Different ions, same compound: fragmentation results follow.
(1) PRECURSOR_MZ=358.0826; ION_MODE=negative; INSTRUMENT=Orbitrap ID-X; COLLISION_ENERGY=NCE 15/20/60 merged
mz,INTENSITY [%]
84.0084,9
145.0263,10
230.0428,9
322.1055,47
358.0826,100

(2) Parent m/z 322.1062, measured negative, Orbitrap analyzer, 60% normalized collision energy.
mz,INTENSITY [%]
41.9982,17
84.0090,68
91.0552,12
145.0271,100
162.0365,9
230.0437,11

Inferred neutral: 323.1132 from 358.0826 as [M+Cl]-, 323.1135 from 322.1062 as [M-H]-
Formula: C17H16F3NO2
Major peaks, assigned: from the [M+Cl]- precursor, 322.1055 C17H15F3NO2-, 145.0263 C7H4F3-, 84.0084 C3H2NO2-
Molecular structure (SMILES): O=C(NCC(O)Cc1ccccc1)c1cccc(C(F)(F)F)c1
